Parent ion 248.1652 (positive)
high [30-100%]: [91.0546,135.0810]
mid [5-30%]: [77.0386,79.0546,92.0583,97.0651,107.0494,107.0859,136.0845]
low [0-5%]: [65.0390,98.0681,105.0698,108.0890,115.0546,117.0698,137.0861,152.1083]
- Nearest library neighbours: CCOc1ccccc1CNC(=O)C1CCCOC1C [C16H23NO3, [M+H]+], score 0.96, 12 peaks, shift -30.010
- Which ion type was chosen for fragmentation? [M+H]+
- Formula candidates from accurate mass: C8H21N7S (0.0 ppm), C12H22FNO3 (-1.8 ppm), C15H21NO2 (+2.8 ppm); 5 CHNOPSFCl formulas within 10 ppm
- Suggest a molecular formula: C15H21NO2
- Fragment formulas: 135.0810 C9H11O+, 97.0651 C6H9O+, 91.0546 C7H7+
- Notes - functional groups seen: amide, benzene ring
- Proposed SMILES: N(Cc1ccccc1OCC)C(=O)C1CC1(C)C
- Which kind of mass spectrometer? Bruker timsTOF Pro 2
- CE: 20/40/60 eV combined
- CCS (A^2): 157.1
